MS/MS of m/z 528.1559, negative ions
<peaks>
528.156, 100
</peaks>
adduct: [M-H]-
candidate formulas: C19H33ClF5N3O2S2 (+1.7 ppm), C19H27F4N5O6S (+2.6 ppm), C26H29Cl2N5O3 (-3.0 ppm); 235 CHNOPSFCl formulas within 5 ppm
formula: C26H29Cl2N5O3
precursor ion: C26H28Cl2N5O3-
rdbe: 14
instrument: Orbitrap ID-X
collision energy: NCE 20%
